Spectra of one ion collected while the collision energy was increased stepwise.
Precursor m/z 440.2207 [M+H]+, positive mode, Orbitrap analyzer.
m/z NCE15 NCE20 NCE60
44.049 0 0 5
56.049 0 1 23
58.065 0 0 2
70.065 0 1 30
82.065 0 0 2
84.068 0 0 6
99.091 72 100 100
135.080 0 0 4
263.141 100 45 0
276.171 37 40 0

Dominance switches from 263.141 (C12H16FN6+) to 99.091 (C5H11N2+) across the collision energy range.
- Peak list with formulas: 276.171 C15H22N3O2+, 263.141 C12H16FN6+, 99.091 C5H11N2+, 70.065 C4H8N+, 56.049 C3H6N+
- Elemental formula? C22H26FN7O2
- Structure, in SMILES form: COc1ccc(CCNC(=O)N2CCN(Cc3nnnn3-c3cccc(F)c3)CC2)cc1
